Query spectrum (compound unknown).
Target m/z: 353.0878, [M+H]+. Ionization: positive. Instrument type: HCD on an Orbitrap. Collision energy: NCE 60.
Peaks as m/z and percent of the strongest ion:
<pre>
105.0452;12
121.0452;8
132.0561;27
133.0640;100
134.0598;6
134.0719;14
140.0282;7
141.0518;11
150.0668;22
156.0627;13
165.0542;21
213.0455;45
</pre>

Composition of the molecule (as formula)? C15H14F2N4O2S
Any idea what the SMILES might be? CC(NS(=O)(=O)c1cnc2c(cnn2C)c1)c1c(F)cccc1F
